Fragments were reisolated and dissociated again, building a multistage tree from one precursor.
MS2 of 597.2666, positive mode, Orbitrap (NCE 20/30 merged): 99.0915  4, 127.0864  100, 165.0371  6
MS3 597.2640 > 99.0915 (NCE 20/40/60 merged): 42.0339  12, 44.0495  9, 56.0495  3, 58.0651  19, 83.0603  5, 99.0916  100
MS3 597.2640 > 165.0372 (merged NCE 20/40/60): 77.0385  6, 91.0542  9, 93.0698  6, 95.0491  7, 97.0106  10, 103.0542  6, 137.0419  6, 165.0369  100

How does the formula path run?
C33H37N6O3S+ -(C28H26N4O3S)-> C5H11N2+
C33H37N6O3S+ -(C24H28N6O2)-> C9H9OS+
ADDUCT: [M+H]+
FORMULA: C33H36N6O3S
CLASS: Benzene and substituted derivatives / Anilides
SMILES: Cc1c(NC(=O)c2cc3c(s2)CCCC3)cccc1-c1cn(C)c(=O)c(Nc2ccc(C3C(=O)N(C)CCN3C)cc2)n1
